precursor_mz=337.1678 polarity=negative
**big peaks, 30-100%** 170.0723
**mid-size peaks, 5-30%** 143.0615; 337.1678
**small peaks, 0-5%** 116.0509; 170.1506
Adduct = [M-H]-
Neutral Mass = 338.1743
Formula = C19H22N4O2
Groups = urea, benzene ring, pyrimidine
Smiles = O=C(Nc1cnc(-c2ccccc2)nc1)NC1CCOC(C2CC2)C1
Instrument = Bruker timsTOF Pro 2
Collision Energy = stepped 20/40/60 eV
Ccs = 194.5
